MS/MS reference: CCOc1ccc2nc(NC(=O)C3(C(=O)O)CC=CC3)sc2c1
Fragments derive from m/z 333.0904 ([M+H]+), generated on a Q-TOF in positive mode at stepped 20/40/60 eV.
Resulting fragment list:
m/z 165.012 (I 12) = C7H5N2OS+ / m/z 165.996 (I 10) / m/z 167.019 (I 5) / m/z 191.999 (I 2) = C8H4N2O2S+ / m/z 193.007 (I 39) = C8H5N2O2S+ / m/z 195.004 (I 3) / m/z 195.059 (I 5) = C9H11N2OS+ / m/z 221.039 (I 100) = C10H9N2O2S+ / m/z 223.035 (I 6) / m/z 315.080 (I 4) = C16H15N2O3S+ / m/z 333.091 (I 14) = C16H17N2O4S+
Ion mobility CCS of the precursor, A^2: 178.8
